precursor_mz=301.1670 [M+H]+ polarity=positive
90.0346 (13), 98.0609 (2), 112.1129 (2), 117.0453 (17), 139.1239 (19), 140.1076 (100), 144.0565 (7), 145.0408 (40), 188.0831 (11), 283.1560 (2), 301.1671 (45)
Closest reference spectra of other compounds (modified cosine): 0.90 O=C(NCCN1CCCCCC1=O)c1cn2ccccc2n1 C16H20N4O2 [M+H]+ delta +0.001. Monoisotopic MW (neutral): 300.1586. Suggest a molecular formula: C16H20N4O2. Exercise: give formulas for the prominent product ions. 145.0408 C8H5N2O+; 140.1076 C8H14NO+; 139.1239 C8H15N2+. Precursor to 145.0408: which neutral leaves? C8H16N2O. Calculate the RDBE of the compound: 9. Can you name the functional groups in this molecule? amide, lactam, benzene ring, pyrazole. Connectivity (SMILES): C1CCC(=O)N(CCNC(=O)c2cccc3cn[nH]c23)CC1. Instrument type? Bruker timsTOF Pro 2. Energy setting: 20/40/60 eV combined.
